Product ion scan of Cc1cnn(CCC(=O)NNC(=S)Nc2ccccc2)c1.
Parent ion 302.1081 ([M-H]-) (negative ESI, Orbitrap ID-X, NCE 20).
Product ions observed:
# S >30%
167.093 [C7H11N4O-] 268.119
# M 5-30%
117.045 [C7H5N2-] 302.107 [C14H16N5OS-]
# W <5%
81.045 [C4H5N2-] 186.066 209.049 [C8H9N4OS-]
